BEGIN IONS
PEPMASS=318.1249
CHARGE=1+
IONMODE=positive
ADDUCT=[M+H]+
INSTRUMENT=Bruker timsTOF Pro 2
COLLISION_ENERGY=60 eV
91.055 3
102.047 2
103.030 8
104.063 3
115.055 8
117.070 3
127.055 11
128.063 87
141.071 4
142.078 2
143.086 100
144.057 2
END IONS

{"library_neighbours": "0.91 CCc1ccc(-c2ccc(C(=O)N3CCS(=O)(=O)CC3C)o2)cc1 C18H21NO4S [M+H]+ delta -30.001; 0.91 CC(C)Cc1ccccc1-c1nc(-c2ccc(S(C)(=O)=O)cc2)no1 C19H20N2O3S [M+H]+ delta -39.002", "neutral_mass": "317.1164", "formula": "C19H15N3O2", "diagnostic_ions": "91.055 = benzyl/tropylium", "rdbe": "14", "smiles": "CCc1ccc(-c2ccc(C(=O)Nc3ccc(C#N)cn3)o2)cc1", "name": "N-(5-cyanopyridin-2-yl)-5-(4-ethylphenyl)furan-2-carboxamide"}
